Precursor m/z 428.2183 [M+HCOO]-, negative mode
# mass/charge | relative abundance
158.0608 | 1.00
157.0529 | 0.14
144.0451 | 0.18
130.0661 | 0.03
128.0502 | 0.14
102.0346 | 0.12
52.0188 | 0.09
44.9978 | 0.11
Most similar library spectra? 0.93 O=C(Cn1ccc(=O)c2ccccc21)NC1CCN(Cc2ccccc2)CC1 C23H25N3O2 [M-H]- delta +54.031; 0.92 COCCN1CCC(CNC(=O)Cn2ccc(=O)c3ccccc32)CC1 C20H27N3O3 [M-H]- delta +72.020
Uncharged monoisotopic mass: 383.2209
Formula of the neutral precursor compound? C22H29N3O3
What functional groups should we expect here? amide; tertiary amine; benzene ring; pyridine; morpholine
Can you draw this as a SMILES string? c1ccc2c(=O)ccn(CC(=O)NCC3(N4CCOCC4)CCCCC3)c2c1
Instrument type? Orbitrap ID-X
Energy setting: NCE 60%
